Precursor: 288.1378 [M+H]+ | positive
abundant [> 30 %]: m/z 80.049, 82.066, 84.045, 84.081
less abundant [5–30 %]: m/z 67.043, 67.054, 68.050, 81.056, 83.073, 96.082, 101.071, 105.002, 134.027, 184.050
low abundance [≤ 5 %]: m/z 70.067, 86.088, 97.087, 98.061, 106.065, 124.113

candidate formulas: C12H21N3O3S (+0.6 ppm), C12H18F5NO (-1.2 ppm), C12H19ClFN5 (-2.7 ppm), C15H17F4N (+2.8 ppm), C17H18FNO2 (-5.7 ppm); 30 CHNOPSFCl formulas within 10 ppm
formula: C12H21N3O3S
groups: sulfonamide, urea, piperidine
smiles: C1CCN1C(=O)NC1CCN(S(=O)(=O)C2CC2)CC1
name: N-[1-(cyclopropanesulfonyl)piperidin-4-yl]azetidine-1-carboxamide
instrument: Bruker timsTOF Pro 2
collision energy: 60 eV
ccs: 161.3
